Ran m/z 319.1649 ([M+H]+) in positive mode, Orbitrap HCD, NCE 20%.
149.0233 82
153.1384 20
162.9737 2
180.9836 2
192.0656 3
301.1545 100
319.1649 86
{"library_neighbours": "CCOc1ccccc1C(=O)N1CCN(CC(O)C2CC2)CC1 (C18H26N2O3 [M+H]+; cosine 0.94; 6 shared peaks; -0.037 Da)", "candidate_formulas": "C17H22N2O4 (-1.0 ppm), C13H26F3O3P (+1.4 ppm), C10H19FN8O3 (+3.8 ppm), C12H25F3N2O2S (-4.0 ppm), C14H23FN2O5 (-4.6 ppm); 19 CHNOPSFCl formulas within 5 ppm", "formula": "C17H22N2O4", "smiles": "O=C(c1ccc2c(c1)OCO2)N1CCN(CC(O)C2CC2)CC1"}
